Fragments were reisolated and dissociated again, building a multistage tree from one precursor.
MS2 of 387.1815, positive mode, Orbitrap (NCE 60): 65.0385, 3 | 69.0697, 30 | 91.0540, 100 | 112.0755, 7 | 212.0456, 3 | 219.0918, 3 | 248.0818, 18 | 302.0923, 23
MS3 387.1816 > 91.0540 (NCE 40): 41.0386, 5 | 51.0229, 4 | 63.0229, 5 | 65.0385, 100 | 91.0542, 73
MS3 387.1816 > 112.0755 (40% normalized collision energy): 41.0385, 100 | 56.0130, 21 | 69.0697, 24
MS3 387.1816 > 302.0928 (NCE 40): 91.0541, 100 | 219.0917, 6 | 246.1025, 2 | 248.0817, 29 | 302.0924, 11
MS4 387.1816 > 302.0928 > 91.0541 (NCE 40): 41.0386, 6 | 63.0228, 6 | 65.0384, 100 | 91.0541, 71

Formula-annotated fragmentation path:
C23H23N4O2+ -(C16H16N4O2)-> C7H7+
C23H23N4O2+ -(C17H13N3O)-> C6H10NO+
C23H23N4O2+ -(C5H11N)-> C18H12N3O2+ -(C11H5N3O2)-> C7H7+
{"adduct": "[M+H]+", "formula": "C23H22N4O2", "smiles": "O=C(c1ccc2c(c1)n(Cc1ccccc1)c(=O)c1ccnn12)N1CCCCC1", "name": "5-BENZYL-7-(PIPERIDINE-1-CARBONYL)-4H,5H-PYRAZOLO[1,5-A]QUINOXALIN-4-ONE"}
